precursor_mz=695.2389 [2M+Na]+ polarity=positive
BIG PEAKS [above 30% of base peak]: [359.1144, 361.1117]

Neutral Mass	336.1241
Formula	C17H21ClN2O3
Instrument	Bruker timsTOF Pro 2
Collision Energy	20/40/60 eV combined
Ccs	258.1
